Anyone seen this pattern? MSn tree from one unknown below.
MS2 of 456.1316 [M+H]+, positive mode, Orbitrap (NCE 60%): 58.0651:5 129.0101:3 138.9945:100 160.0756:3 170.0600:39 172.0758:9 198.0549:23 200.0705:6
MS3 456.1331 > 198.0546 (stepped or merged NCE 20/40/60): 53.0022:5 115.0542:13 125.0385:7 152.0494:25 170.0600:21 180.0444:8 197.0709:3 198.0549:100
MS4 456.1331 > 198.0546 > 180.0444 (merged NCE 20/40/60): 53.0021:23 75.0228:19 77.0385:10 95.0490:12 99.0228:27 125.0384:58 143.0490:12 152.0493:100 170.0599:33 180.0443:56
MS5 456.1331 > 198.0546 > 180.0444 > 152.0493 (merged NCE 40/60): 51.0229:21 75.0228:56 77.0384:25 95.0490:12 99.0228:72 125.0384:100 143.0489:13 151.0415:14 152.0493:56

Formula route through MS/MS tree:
C23H23ClN3O5+ -(C11H15ClN2O3)-> C12H8NO2+ -(H2O)-> C12H6NO+ -(CO)-> C11H6N+
Write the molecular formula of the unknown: C23H22ClN3O5. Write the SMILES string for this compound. CCC(NC(=O)C(Cc1cc(=O)[nH]c2ccccc12)NC(=O)c1ccc(Cl)cc1)C(=O)O.
